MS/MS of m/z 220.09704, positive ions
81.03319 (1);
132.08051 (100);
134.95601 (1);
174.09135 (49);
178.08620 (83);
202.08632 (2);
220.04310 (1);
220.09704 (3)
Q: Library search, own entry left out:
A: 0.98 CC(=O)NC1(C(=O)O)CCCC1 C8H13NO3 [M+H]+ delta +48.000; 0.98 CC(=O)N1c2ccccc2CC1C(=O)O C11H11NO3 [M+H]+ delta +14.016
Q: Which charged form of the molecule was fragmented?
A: [M+H]+
Q: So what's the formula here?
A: C12H13NO3
Q: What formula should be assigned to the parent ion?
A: C12H14NO3+
Q: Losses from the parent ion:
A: C2H2O (ketene) to 178.08620; CH2O2 (formic acid (or H2O + CO)) to 174.09135
Q: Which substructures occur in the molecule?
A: carboxylic acid; amide; benzene ring
Q: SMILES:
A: c12ccccc1CC(C(=O)O)N(C(C)=O)C2
Q: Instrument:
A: Orbitrap ID-X
Q: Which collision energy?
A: NCE 20
